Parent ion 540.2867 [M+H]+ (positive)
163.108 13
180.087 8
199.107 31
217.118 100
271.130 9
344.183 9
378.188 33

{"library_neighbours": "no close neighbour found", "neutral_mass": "539.2803", "formula": "C21H41N5O11", "class": "Organooxygen compounds / Carbohydrates and carbohydrate conjugates", "np_class": "Carbohydrates / Polyols", "groups": "alcohol; primary amine; secondary amine", "smiles": "CNC1C(OC2OC(CO)C(N)C(O)C2O)OC2CC(N)C(OC3C(N)CC(N)C(O)C3O)OC2C1O", "name": "apramycin", "instrument": "Orbitrap ID-X", "collision_energy": "20% (normalized)"}
